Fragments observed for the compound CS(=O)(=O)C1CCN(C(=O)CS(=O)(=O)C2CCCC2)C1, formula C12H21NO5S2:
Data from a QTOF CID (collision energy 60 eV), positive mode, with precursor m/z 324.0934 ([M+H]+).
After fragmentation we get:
> 30 %: m/z 94.0656, 174.0594, 150.0593, 70.0663
5–30 %: m/z 111.0685, 68.0505, 69.0579, 121.0335, 67.0551, 112.0766, 81.0017, 93.0582
